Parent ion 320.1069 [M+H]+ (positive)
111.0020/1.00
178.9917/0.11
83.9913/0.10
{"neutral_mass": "319.0991", "formula": "C15H17N3O3S", "fragments": "178.9917 C7H3N2O2S+", "rdbe": "9", "smiles": "O=C(c1cnc2sccn2c1=O)N(CC1CCOC1)C1CC1", "instrument": "Bruker timsTOF Pro 2", "collision_energy": "60 eV", "ccs": "170.0"}
